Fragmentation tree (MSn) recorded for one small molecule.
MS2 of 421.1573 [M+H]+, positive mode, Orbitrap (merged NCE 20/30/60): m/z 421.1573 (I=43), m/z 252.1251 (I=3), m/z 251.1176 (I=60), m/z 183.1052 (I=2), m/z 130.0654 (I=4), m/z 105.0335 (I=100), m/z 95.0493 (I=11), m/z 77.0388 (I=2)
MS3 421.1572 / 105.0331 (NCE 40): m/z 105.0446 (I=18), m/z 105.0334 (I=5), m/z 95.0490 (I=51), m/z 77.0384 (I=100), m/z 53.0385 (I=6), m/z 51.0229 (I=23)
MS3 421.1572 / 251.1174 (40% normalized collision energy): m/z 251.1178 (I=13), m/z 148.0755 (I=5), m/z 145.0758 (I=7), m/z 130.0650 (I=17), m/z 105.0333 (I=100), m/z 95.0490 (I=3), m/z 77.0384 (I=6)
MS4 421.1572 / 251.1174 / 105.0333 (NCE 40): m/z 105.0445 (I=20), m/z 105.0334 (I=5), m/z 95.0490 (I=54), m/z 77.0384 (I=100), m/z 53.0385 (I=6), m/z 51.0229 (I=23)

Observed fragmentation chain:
C24H25N2O3S+, minus C17H20N2O2S gives C7H5O+
C24H25N2O3S+, minus C8H10O2S gives C16H15N2O+, minus C9H10N2 gives C7H5O+
{"formula": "C24H24N2O3S", "smiles": "c1c(C)ccc(C)c1S(=O)(=O)Nc1ccc2c(c1)CCCN2C(=O)c1ccccc1"}
